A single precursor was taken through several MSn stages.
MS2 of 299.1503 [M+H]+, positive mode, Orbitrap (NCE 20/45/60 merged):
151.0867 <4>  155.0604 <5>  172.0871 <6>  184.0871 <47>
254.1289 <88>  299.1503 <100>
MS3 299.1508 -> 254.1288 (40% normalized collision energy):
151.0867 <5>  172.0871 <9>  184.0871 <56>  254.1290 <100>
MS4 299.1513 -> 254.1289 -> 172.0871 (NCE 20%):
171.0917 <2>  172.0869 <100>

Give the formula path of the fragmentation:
C16H19N4O2+ -(CH3NO)-> C15H16N3O+ -(C5H6O)-> C10H10N3+
1. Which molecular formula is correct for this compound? C16H18N4O2
2. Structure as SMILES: C1(O)(C(N)=O)CCN(c2ccnc(-c3ccccc3)n2)CC1
